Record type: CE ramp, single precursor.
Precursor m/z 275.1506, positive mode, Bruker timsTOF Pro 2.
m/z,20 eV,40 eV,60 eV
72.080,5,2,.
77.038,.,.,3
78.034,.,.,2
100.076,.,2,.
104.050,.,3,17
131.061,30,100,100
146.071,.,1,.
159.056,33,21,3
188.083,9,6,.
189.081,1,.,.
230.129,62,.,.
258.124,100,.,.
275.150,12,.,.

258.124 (C14H16N3O2+) dominates at low energy and 131.061 (C8H7N2+) at high energy.
1. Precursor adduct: [M+H]+
2. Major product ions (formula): 258.124 C14H16N3O2+, 230.129 C13H16N3O+, 159.056 C9H7N2O+, 131.061 C8H7N2+, 104.050 C7H6N+
3. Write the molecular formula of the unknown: C14H18N4O2
4. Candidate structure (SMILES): CC(C)(CNC(=O)Cc1c[nH]c2ncccc12)C(N)=O
